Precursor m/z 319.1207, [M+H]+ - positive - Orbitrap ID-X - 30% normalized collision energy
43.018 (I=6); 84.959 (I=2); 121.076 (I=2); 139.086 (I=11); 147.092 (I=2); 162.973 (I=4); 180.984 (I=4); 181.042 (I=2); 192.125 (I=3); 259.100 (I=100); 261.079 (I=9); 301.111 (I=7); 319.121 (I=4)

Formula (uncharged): C17H19ClN2O2
Annotate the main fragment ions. 301.111 C17H18ClN2O+, 261.079 C14H14ClN2O+, 259.100 C15H16ClN2+, 139.086 C7H11N2O+, 43.018 C2H3O+
Resolved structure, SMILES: CC(=O)C1C(c2ccc(Cl)cc2)c2c(n[nH]c2C)CC1(C)O
